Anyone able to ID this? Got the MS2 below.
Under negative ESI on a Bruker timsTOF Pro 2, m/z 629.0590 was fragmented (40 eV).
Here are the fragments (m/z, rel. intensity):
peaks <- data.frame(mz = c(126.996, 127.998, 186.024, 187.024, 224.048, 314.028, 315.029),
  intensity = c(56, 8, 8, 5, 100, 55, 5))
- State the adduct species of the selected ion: [2M-H]-
- Identify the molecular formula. C13H14ClNO4S
- Structure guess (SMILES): O=C(COc1ccccc1Cl)NC1(C(=O)O)CCSC1
- Compound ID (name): 3-[2-(2-chlorophenoxy)acetamido]thiolane-3-carboxylic acid
